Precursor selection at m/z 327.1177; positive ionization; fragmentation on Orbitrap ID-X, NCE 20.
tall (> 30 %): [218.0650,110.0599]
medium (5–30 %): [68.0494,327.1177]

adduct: [M+H]+
neutral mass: 326.1103
formula: C13H13F3N6O
precursor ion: C13H14F3N6O+
fragments: 218.0650 C7H7F3N5+; 110.0599 C6H8NO+; 68.0494 C4H6N+
smiles: Cc1noc(C)c1CN(C)c1cc(C(F)(F)F)nc2ncnn12
